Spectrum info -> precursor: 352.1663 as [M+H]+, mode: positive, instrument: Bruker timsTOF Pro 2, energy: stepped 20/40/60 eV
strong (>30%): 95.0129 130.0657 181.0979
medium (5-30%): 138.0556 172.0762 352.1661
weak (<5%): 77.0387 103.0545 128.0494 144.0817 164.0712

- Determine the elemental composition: C20H21N3O3
- Canonical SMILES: c12ccccc1[nH]cc2CCC(=O)N1CCN(C(=O)c2ccco2)CC1
